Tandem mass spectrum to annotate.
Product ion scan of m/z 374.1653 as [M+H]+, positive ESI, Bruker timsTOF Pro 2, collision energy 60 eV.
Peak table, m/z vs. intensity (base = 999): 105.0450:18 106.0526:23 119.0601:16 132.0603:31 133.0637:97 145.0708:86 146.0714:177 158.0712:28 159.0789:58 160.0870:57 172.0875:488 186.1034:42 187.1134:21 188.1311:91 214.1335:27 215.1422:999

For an [M+H]+ ion, the uncharged species has mass 374.1653 - 1.0073 = 373.1580 Da.
Tolerance 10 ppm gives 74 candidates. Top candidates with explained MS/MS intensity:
C13H18F3N9O -1.7 ppm, 100%
C18H23N5O2S +2.1 ppm, 100%
C15H22ClF2N7 -3.5 ppm, 100%
C15H21F2N5O4 +5.0 ppm, 100%
Both C18H23N5O2S and C13H18F3N9O account for the product ions equally. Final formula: C18H23N5O2S (+2.1 ppm, RDBE 10).
Product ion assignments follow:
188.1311 C12H16N2+, loss of C6H8N3O2S
186.1034 C11H12N3+, loss of C7H12N2O2S
172.0875 C10H10N3+, loss of C8H14N2O2S
160.0870 C9H10N3+, loss of C9H14N2O2S
146.0714 C8H8N3+, loss of C10H16N2O2S
132.0603 C4H10N3S+, loss of C14H14N2O2
Our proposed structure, C1(c2nc3cc(NS(=O)(=O)c4cnn(CC)c4)ccc3[nH]2)CCCCC1, matches the formula C18H23N5O2S.
